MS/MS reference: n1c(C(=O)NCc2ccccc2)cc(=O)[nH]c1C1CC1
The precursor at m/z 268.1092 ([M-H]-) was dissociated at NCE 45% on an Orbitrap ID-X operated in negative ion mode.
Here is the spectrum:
**s >30%** 66.0344 / 135.0558
**m 5-30%** 41.9981 / 67.0296
**w <5%** 133.0401 / 268.1086
